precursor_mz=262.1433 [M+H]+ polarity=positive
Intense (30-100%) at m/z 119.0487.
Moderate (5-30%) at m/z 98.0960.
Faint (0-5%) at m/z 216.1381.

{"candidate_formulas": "C10H20ClN5O (+1.5 ppm), C15H19NO3 (-1.8 ppm), C10H19F4NO2 (+3.2 ppm); 7 CHNOPSFCl formulas within 5 ppm", "formula": "C15H19NO3", "smiles": "C1CCCC(NC(=O)c2ccccc2C)(C(=O)O)C1", "instrument": "Orbitrap ID-X", "collision_energy": "NCE 20%"}
